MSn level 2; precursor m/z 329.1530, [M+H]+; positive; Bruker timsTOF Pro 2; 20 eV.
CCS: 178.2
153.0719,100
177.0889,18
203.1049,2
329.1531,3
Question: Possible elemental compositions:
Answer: C15H30ClFS2 (-1.3 ppm), C15H21F5O2 (-1.4 ppm), C15H22ClFN4O (-2.7 ppm), C16H17FN6O (+2.9 ppm); 49 CHNOPSFCl formulas within 10 ppm
Question: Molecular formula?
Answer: C16H17FN6O
Question: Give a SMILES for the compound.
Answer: COc1ccc(C(C)Nc2ncnc(-n3cccn3)c2N)cc1F
Question: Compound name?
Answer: N4-[1-(3-fluoro-4-methoxyphenyl)ethyl]-6-(1H-pyrazol-1-yl)pyrimidine-4,5-diamine
